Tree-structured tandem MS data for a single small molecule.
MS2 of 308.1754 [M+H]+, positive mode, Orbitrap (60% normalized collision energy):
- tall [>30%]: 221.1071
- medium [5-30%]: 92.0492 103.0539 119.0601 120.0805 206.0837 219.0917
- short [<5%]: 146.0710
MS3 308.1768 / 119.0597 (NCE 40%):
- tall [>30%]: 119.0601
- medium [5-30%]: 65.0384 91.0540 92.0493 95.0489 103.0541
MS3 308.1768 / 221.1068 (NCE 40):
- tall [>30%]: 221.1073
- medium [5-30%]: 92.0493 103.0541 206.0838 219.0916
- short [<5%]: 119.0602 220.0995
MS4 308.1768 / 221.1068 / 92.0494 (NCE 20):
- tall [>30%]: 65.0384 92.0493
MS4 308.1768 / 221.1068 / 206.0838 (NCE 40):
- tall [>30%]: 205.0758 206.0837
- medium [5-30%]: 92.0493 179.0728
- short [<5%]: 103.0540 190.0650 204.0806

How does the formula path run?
C19H22N3O+, minus C12H15NO gives C7H7N2+
C19H22N3O+, minus C4H9NO gives C15H13N2+, minus C9H7N gives C6H6N+
C19H22N3O+, minus C4H9NO gives C15H13N2+, minus CH3 gives C14H10N2+
What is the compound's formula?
C19H21N3O
What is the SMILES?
CC(C)C(=O)NC(Cc1ccccc1)c1nc2ccccc2[nH]1
Name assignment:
N-[1-(1H-benzimidazol-2-yl)-2-phenylethyl]-2-methylpropanamide
